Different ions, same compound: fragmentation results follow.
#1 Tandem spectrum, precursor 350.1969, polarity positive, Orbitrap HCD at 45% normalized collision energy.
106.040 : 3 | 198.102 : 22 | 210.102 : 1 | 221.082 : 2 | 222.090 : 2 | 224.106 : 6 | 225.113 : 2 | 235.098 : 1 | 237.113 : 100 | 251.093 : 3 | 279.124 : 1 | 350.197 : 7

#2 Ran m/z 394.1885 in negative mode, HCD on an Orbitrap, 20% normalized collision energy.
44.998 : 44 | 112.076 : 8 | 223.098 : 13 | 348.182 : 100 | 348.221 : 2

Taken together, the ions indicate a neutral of 349.1896 from 350.1969 as [M+H]+; 349.1903 from 394.1885 as [M+HCOO]-.
{"formula": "C20H23N5O", "fragments": "from the [M+H]+ precursor, 237.113 C14H13N4+", "smiles": "Cc1ccc(-c2nc3cnccn3c2NCCC(=O)NCC2CC2)cc1", "name": "N-(CYCLOPROPYLMETHYL)-3-{[2-(4-METHYLPHENYL)IMIDAZO[1,2-A]PYRAZIN-3-YL]AMINO}PROPANAMIDE"}
